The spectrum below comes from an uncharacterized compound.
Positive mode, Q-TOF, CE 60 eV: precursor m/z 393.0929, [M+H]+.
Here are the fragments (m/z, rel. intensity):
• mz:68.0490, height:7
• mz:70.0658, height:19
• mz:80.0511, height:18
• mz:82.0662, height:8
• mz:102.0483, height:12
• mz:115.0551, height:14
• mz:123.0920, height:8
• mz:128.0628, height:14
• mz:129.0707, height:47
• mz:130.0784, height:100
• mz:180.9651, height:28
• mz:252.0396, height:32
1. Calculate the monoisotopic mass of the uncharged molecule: 392.0848
2. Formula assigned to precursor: C17H22BrN4O2+
3. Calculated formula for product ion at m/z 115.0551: C9H7+
4. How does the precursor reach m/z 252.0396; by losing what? C5H7N3O2
5. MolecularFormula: C17H21BrN4O2
6. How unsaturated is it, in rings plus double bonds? 9
7. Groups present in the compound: carboxylic acid, tertiary amine, benzene ring, piperidine, aryl bromide
8. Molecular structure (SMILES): OC(=O)Cn1cc(CCN2CCC(c3cccc(Br)c3)CC2)nn1
